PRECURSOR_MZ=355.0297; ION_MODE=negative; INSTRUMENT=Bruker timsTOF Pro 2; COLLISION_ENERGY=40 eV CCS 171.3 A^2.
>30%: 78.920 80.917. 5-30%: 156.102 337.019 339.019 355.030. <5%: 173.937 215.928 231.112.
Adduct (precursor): [M-H]-
Which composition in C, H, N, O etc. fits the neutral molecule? C14H17BrN2O4
Which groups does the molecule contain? carboxylic acid, amide, pyridine, piperidine, aryl bromide
Best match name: 3-[1-(5-bromo-6-oxo-1,6-dihydropyridine-3-carbonyl)piperidin-3-yl]propanoic acid
Please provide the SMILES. O=C(O)CCC1CCCN(C(=O)c2c[nH]c(=O)c(Br)c2)C1
